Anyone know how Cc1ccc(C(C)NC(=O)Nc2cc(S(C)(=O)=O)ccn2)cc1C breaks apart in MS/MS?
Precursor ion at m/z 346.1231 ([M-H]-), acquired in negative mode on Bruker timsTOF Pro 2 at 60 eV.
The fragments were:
{"peak_list": [[92.0385, 999, "C5H4N2-"], [171.0231, 329, "C6H7N2O2S-"], [155.9998, 321, "C5H4N2O2S-"], [78.9862, 212, "CH3O2S-"], [107.0614, 159], [108.0334, 58], [107.0249, 36], [63.9630, 24, "O2S-"]]}
Collision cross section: 193.8
